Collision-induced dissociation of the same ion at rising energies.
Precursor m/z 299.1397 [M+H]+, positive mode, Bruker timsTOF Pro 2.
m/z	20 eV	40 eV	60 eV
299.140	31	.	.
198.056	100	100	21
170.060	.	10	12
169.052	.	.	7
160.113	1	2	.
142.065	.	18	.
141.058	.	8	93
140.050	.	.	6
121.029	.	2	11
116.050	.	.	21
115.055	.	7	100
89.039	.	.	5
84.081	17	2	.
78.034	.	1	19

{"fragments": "198.056 C12H8NO2+; 170.060 C11H8NO+; 142.065 C10H8N+; 141.058 C10H7N+; 121.029 C7H5O2+; 116.050 C8H6N+; 84.081 C5H10N+; 78.034 C5H4N+", "formula": "C17H18N2O3", "smiles": "c1cc(C(=O)N2CCCC2CO)ccc1Oc1cccnc1"}
